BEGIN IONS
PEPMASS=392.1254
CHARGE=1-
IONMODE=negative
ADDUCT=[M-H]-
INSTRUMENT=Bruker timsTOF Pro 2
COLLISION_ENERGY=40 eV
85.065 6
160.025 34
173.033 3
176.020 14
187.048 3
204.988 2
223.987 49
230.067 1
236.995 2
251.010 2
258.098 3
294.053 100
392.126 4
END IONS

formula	C16H22F3N3O3S
precursor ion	C16H21F3N3O3S-
fragments	294.053 C10H11F3N3O2S-, 223.987 C6H3F3N2O2S-, 85.065 C5H9O-
name	1-(2-{[5-(pyrrolidine-1-sulfonyl)-3-(trifluoromethyl)pyridin-2-yl]amino}ethyl)cyclobutan-1-ol
smiles	O=S(=O)(c1cnc(NCCC2(O)CCC2)c(C(F)(F)F)c1)N1CCCC1
